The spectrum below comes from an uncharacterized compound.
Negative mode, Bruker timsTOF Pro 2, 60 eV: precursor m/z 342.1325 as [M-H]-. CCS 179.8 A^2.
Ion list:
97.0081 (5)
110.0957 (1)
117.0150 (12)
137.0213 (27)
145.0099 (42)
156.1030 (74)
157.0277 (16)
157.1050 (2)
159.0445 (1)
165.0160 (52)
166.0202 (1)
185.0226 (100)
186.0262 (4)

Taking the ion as [M-H]-, the neutral mass is 342.1325 + 1.0073 = 343.1398 Da.
formula_candidates=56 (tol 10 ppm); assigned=C17H20F3NO3; error=+0.7 ppm; rdbe=7
Formulas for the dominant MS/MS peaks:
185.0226 C9H4F3O-, loss of C8H15NO2
165.0160 C9H3F2O-, loss of C8H16FNO2
156.1030 C8H14NO2-, loss of C9H5F3O
145.0099 C9H2FO-, loss of C8H17F2NO2
137.0213 C8H3F2-, loss of C9H16FNO3
Which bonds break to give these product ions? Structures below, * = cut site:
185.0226 *C(=O)Cc1ccc(C(F)(F)F)cc1
156.1030 *N1CCCC(CC(=O)O)CC1
Best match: 2-(1-{2-[4-(trifluoromethyl)phenyl]acetyl}azepan-4-yl)acetic acid (C17H20F3NO3), SMILES O=C(O)CC1CCCN(C(=O)Cc2ccc(C(F)(F)F)cc2)CC1
Closely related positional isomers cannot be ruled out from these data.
